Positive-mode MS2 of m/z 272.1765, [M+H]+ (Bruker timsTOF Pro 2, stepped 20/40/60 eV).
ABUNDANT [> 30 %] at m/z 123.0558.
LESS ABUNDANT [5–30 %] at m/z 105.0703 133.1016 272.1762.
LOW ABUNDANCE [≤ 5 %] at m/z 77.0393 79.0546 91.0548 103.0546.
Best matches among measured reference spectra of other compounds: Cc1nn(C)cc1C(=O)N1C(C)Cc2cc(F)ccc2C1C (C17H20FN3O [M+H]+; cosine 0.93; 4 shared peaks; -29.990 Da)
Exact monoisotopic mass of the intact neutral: 271.1685
Anyone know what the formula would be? C16H21N3O
Degree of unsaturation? 8
Annotation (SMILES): CCc1ccc(CCNC(=O)c2cc(C)n(C)n2)cc1
Give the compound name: N-[2-(4-ethylphenyl)ethyl]-1,5-dimethyl-1H-pyrazole-3-carboxamide
